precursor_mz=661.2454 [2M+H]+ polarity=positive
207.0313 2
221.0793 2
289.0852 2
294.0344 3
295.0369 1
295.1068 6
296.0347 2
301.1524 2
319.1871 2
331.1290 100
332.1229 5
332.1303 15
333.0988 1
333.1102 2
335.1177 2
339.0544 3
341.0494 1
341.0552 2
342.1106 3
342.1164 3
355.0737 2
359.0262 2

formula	C15H17F3N2O3
instrument	Bruker timsTOF Pro 2
collision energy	20/40/60 eV combined
ccs	238.9
